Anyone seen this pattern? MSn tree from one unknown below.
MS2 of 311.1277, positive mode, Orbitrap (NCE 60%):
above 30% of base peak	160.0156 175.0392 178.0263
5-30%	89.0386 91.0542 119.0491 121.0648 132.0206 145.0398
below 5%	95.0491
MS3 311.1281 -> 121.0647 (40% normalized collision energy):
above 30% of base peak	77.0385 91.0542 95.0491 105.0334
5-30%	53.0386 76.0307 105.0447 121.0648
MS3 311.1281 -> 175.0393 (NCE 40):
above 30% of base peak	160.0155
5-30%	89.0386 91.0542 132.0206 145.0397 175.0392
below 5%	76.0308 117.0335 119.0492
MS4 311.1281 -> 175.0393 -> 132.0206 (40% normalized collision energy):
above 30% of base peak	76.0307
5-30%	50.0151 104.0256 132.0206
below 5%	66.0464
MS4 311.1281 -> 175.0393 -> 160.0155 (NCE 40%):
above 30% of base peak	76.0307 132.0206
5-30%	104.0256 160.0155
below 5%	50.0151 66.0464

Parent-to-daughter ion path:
C19H19O4+ -(C11H10O3)-> C8H9O+
C19H19O4+ -(C9H12O)-> C10H7O3+ -(C2H3O)-> C8H4O2+
C19H19O4+ -(C9H12O)-> C10H7O3+ -(CH3)-> C9H4O3+
Which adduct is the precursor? [M+H]+
Candidate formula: C19H18O4
Assign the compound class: Benzenoids > Benzene and substituted derivatives > Butyrophenones
Identify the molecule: Ovalitenin B
Output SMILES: COc1c(C(=O)CC(OC)c2ccccc2)ccc2occc12
